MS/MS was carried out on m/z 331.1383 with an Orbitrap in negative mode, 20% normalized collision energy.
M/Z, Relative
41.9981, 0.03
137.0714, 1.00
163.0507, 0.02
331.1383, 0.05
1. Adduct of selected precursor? [M-H]-
2. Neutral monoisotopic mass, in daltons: 332.1460
3. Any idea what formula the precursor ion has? C14H18F3N4O2-
4. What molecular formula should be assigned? C14H19F3N4O2
5. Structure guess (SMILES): N(Cc1cc(C)c[nH]c1=O)C(=O)NC1CCN(CC(F)(F)F)C1
